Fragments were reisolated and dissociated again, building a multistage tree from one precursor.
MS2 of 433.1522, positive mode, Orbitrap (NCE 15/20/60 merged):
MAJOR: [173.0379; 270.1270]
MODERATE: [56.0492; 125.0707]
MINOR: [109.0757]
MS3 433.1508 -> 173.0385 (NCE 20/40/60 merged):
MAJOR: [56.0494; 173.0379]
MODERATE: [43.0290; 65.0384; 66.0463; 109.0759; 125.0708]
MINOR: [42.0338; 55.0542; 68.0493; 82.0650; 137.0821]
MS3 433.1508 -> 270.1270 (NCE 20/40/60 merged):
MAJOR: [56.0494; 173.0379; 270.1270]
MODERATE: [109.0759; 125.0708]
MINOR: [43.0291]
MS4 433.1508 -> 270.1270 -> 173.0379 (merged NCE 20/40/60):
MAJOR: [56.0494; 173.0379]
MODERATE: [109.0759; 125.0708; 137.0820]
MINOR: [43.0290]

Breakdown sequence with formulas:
C18H24F3N4O3S+ -(C6H4F3NO)-> C12H20N3O2S+ -(C6H11N)-> C6H9N2O2S+
Precursor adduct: [M+H]+. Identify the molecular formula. C18H23F3N4O3S. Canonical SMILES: Cc1nn(C)c(C)c1S(=O)(=O)N1CCC(COc2cccc(C(F)(F)F)n2)CC1.
